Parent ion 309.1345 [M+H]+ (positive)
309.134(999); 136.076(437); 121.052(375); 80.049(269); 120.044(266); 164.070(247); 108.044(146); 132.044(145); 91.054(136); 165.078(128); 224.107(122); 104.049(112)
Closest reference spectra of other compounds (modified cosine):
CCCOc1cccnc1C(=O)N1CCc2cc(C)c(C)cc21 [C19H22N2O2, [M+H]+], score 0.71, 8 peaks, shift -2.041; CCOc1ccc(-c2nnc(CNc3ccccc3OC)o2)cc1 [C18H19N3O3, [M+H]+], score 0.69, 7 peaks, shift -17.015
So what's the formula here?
C17H16N4O2
Precursor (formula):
C17H17N4O2+
Assign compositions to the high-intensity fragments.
164.070 C9H10NO2+, 136.076 C8H10NO+, 121.052 C7H7NO+, 120.044 C7H6NO+, 80.049 C5H6N+
Give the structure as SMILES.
COc1ccccc1NC(=O)Cn1cc(-c2ccccc2)nn1
MS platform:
Orbitrap ID-X, MSn scans merged into one pseudo-MS2
Energy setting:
merged NCE 20/30/40/60
